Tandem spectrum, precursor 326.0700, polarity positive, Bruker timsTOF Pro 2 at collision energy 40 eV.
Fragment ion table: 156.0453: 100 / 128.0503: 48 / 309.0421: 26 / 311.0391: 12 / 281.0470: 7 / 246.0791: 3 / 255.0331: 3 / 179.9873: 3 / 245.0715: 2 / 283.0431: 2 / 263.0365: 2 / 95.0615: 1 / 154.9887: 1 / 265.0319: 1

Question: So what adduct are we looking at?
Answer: [M+H]+
Question: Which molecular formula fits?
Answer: C17H12ClN3O2
Question: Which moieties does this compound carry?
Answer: amide; benzene ring; pyridine; aryl chloride
Question: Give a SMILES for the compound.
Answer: NC(=O)c1cc(NC(=O)c2cccc3ncccc23)ccc1Cl
